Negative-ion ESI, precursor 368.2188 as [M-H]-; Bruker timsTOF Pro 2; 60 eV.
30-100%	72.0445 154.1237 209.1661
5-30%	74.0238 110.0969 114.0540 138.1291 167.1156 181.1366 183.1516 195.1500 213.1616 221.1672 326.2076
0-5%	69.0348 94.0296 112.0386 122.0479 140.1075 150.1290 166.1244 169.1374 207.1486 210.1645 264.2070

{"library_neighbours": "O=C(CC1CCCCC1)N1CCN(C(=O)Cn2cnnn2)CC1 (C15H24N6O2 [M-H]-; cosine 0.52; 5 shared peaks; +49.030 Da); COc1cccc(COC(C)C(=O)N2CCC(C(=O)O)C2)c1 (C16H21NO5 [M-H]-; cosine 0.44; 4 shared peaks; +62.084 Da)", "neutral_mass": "369.2264", "candidate_formulas": "C18H31N3O5 (-0.8 ppm), C18H34ClF2NO2 (+4.0 ppm), C16H36NO6P (-5.3 ppm), C14H27N9O3 (+6.5 ppm), C20H33FNO2P (+7.5 ppm); 34 CHNOPSFCl formulas within 10 ppm", "formula": "C18H31N3O5", "fragments": "326.2076 C16H28N3O4-; 213.1616 C11H21N2O2-; 209.1661 C12H21N2O-; 181.1366 C10H17N2O-; 154.1237 C9H16NO-; 138.1291 C9H16N-; 74.0238 C2H4NO2-; 72.0445 C3H6NO-", "neutral_losses": "C2H2O (ketene) to 326.2076", "smiles": "CC(=O)N(CC(=O)O)CC1CN(CC(=O)NC2CCC(C)CC2)CCO1"}
